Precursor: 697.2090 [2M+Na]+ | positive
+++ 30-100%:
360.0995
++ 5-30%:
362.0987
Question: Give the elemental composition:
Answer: C15H19N3O4S
Question: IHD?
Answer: 8
Question: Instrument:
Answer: Bruker timsTOF Pro 2
Question: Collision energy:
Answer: 40 eV
Question: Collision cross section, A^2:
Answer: 249.7
